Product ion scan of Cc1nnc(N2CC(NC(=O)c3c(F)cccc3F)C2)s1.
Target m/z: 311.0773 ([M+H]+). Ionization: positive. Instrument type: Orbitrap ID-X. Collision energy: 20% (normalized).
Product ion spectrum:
strong (>30%): 311.0773 [C13H13F2N4OS+]
medium (5-30%): 154.0433 [C6H8N3S+]
weak (<5%): 196.0569 [C10H8F2NO+] 141.0148 [C7H3F2O+]
